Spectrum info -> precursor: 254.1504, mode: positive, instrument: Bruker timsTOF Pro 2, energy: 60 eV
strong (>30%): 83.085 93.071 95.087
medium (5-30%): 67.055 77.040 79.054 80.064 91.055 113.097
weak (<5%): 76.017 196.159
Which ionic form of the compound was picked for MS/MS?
[M+H]+
Identify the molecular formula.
C12H19N3O3
In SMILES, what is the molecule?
CCC1(C(=O)NCc2nc(C)no2)CCOCC1
